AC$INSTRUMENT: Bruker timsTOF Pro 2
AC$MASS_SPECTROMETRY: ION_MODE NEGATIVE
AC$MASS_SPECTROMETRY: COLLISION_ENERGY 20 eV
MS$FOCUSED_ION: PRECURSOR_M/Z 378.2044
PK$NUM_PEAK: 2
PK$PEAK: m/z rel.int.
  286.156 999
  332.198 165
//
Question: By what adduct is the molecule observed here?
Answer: [M+HCOO]-
Question: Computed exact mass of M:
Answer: 333.2052
Question: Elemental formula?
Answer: C18H27N3O3
Question: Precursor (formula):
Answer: C19H28N3O5-
Question: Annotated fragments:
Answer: 332.198 C18H26N3O3-; 286.156 C16H20N3O2-
Question: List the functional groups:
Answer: amide, alcohol, pyridine, pyrrolidine
Question: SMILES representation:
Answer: C(NC(=O)C1CN(c2ccccn2)CC1C)C1(O)CC(OCC)C1
Question: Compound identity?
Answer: (3S,4S)-N-[(3-ethoxy-1-hydroxycyclobutyl)methyl]-4-methyl-1-(pyridin-2-yl)pyrrolidine-3-carboxamide
